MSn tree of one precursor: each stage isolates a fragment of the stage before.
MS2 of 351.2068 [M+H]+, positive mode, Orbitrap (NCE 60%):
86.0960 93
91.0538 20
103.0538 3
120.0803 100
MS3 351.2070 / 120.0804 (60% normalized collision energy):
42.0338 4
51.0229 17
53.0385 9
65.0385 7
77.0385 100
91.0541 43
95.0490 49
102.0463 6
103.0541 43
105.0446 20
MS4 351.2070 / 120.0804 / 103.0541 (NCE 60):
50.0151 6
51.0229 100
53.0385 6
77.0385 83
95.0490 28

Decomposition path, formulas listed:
C22H27N2O2+, minus C14H17NO2 gives C8H10N+, minus H3N gives C8H7+
Which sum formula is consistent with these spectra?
C22H26N2O2
Give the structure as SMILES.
O=C(Cc1ccccc1)NC(Cc1ccccc1)C(=O)N1CCCCC1
